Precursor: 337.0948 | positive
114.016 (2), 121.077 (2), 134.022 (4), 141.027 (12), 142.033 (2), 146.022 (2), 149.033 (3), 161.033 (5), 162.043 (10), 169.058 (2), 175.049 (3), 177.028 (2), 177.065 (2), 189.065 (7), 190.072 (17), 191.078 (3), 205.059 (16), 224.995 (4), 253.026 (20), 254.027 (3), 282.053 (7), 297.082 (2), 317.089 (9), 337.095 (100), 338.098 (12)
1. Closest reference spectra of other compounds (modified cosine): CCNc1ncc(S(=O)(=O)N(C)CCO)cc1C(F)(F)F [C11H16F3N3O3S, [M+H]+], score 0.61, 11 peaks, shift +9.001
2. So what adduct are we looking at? [M+H]+
3. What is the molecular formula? C12H15F3N4O2S
4. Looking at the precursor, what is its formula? C12H16F3N4O2S+
5. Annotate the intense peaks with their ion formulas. 317.089 C12H15F2N4O2S+, 282.053 C9H11F3N3O2S+, 253.026 C8H8F3N2O2S+, 224.995 C6H4F3N2O2S+
6. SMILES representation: CCNc1ncc(S(=O)(=O)NCC(C)C#N)cc1C(F)(F)F
7. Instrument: Bruker timsTOF Pro 2
8. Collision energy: stepped 20/40/60 eV
9. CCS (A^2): 168.9
